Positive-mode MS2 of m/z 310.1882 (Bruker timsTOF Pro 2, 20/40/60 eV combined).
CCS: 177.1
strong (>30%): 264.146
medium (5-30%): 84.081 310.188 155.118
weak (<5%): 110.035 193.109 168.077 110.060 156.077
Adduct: [M+H]+
Formula: C14H23N5O3
Smiles: CCNC(=O)N1CCC(n2cnc(C(=O)OCC)c2N)CC1
